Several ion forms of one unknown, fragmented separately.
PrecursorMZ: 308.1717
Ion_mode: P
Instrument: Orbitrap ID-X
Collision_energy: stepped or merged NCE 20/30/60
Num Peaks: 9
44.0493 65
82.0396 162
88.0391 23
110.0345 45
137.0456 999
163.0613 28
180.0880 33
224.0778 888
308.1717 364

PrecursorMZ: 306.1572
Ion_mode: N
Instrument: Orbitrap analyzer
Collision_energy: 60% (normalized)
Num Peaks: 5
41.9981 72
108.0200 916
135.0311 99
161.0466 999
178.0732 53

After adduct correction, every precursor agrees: 307.1644 from 308.1717 as [M+H]+, 307.1645 from 306.1572 as [M-H]-.
Q: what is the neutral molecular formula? C14H21N5O3. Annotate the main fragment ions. from the [M+H]+ precursor, 224.0778 C8H10N5O3+; 180.0880 C7H10N5O+; 137.0456 C5H5N4O+; 44.0493 C2H6N+. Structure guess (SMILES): CC(C)CC(C)OC(=O)NC(C)c1nnc2c(=O)[nH]ccn12.
